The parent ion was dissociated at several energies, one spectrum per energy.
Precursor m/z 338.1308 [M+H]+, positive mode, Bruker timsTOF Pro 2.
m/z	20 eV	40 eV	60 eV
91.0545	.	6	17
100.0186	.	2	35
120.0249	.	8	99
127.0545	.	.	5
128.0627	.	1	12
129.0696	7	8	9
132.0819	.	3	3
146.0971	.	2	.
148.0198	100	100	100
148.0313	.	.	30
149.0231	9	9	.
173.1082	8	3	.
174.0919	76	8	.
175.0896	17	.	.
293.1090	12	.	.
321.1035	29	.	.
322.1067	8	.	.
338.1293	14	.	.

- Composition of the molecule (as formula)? C19H16FN3O2
- Structural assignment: c1(C#N)ccc(F)c(C(=O)NC2CCC(=O)NC2c2ccccc2)c1
